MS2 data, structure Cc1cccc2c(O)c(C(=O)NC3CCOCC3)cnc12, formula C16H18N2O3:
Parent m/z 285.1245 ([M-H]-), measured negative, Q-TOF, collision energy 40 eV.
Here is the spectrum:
285.125   24 <C16H17N2O3->; 201.067   7 <C11H9N2O2->; 183.056   2 <C11H7N2O->; 158.061   100 <C10H8NO->; 157.053   7 <C10H7NO->
Ion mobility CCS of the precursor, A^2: 170.5
